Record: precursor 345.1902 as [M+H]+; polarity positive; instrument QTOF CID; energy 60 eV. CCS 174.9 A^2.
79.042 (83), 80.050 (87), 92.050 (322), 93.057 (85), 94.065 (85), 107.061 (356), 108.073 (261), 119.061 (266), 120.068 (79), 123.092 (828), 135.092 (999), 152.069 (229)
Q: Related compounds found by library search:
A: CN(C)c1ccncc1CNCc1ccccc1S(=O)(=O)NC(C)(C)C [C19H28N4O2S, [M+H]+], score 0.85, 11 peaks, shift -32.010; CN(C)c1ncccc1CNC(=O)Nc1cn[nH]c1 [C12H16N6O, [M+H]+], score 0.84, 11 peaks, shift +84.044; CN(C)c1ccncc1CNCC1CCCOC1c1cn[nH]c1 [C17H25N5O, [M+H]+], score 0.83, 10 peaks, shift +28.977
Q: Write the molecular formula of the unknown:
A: C16H23F3N4O
Q: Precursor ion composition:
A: C16H24F3N4O+
Q: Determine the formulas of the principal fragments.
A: 135.092 C8H11N2+, 123.092 C7H11N2+, 119.061 C7H7N2+, 107.061 C6H7N2+, 92.050 C6H6N+
Q: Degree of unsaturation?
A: 6
Q: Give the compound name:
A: 1-[5-({[4-(dimethylamino)pyridin-3-yl]methyl}amino)-2-(trifluoromethyl)piperidin-1-yl]ethan-1-one
Q: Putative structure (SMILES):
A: CC(=O)N1CC(NCc2cnccc2N(C)C)CCC1C(F)(F)F
